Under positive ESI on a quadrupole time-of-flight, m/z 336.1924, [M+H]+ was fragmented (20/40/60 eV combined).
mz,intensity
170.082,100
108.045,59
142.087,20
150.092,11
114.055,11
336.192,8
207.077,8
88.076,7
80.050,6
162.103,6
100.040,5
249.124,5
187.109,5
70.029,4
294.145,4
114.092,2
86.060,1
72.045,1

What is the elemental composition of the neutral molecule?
C17H25N3O4
SMILES:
CC(C)Oc1ccc(CNC(=O)CCC(=O)N2CCOCC2)cn1
